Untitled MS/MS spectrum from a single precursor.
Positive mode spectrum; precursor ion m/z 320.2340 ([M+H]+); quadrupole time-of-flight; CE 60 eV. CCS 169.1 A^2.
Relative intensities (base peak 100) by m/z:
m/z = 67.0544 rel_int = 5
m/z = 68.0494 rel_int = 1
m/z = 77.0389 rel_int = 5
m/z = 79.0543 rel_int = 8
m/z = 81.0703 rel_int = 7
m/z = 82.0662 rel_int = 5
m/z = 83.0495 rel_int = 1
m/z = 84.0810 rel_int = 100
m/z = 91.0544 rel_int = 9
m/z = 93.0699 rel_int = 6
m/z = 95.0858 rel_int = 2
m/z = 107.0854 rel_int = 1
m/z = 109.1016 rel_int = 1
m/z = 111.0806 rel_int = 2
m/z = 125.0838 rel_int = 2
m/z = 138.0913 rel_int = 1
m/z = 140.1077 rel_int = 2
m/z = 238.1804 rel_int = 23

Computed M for [M+H]+: 320.2340 - 1.0073 = 319.2267
Within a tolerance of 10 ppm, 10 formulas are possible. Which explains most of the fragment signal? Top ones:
C11H29N9S +0.2 ppm, 91%
C18H29N3O2 +2.3 ppm, 100%
C13H30ClN7 +5.0 ppm, 81%
C11H26FN9O +7.2 ppm, 92%
C16H28F3N3 +10.0 ppm, 90%
Of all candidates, C18H29N3O2 explains the product ions best (+2.3 ppm, RDBE 6).
Here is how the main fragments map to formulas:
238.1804 C14H24NO2+, loss of C4H6N2
91.0544 C7H7+, loss of C11H23N3O2
84.0810 C5H10N+, loss of C13H20N2O2
81.0703 C6H9+, loss of C12H21N3O2
79.0543 C6H7+, loss of C12H23N3O2
Observed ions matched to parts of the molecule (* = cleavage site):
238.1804 *CC1CCCN1C(=O)CCCC1CCOCC1
84.0810 *CC1CCCN1*
The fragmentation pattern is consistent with Cc1nccn1CC1CCCN1C(=O)CCCC1CCOCC1, formula C18H29N3O2.
